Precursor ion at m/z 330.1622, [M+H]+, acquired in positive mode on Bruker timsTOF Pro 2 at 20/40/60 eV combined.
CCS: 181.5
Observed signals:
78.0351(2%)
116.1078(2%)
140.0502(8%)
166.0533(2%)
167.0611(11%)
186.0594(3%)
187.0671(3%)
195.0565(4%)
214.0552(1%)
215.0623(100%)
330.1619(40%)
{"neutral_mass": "329.1540", "precursor_ion": "C18H21FN3O2+", "formula": "C18H20FN3O2", "rdbe": "10", "groups": "amide; aniline nitrogen; benzene ring; pyridine; morpholine; aryl fluoride", "smiles": "c1cccc(F)c1Nc1ncccc1C(=O)N1CC(C)OC(C)C1"}
